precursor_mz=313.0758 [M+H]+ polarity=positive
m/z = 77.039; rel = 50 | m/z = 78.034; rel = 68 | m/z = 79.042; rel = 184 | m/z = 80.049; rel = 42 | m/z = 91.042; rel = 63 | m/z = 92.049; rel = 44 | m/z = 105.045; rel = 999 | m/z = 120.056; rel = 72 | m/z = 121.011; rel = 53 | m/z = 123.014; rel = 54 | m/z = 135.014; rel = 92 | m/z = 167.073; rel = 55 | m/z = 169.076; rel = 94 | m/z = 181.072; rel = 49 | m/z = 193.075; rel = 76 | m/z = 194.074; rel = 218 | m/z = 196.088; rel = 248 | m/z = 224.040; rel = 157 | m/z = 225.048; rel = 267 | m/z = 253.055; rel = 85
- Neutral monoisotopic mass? 312.0681
- Formula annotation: C15H12N4O2S
- Which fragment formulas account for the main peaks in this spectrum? 253.055 C13H9N4S+, 79.042 C5H5N+, 78.034 C5H4N+
- Can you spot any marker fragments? 77.039 = phenyl
- Molecular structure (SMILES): O=C(O)CSc1nnc(-c2ccncc2)n1-c1ccccc1
- MS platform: Bruker timsTOF Pro 2
- CE: 60 eV
- Collision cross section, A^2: 174.6
